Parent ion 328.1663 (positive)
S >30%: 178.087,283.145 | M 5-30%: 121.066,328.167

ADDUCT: [M+H]+
NEUTRAL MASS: 327.1583
FORMULA: C18H21N3O3
FRAGMENTS: 283.145 C17H19N2O2+; 178.087 C10H12NO2+; 121.066 C8H9O+
NEUTRAL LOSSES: CH3NO (formamide (or NH3 + CO)) to 283.145
SMILES: CNC(=O)COc1cccc(CNC(C(N)=O)c2ccccc2)c1
INSTRUMENT: Bruker timsTOF Pro 2
COLLISION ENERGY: 20 eV
CCS: 173.1
